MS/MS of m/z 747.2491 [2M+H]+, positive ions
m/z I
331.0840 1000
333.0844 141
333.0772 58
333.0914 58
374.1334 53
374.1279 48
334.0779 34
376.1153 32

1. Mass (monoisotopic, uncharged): 373.1193
2. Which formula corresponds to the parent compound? C19H20ClN3O3
3. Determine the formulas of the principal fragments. 331.0840 C17H16ClN2O3+
4. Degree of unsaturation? 11
5. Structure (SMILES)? CN1CCc2nc(C=Cc3cc(Cl)c4c(c3)OCCCO4)[nH]c(=O)c2C1
6. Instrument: Bruker timsTOF Pro 2
7. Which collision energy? 60 eV
8. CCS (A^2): 277.4
